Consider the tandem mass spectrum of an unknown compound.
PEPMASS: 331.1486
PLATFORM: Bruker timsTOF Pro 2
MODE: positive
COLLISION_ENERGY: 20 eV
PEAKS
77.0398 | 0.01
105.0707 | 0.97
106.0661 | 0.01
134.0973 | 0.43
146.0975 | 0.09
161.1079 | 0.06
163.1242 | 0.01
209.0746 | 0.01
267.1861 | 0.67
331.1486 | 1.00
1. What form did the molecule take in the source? [M+H]+
2. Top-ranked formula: C18H22N2O2S
3. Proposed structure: Cc1ccccc1CS(=O)(=O)NCC1(c2ccccn2)CCC1
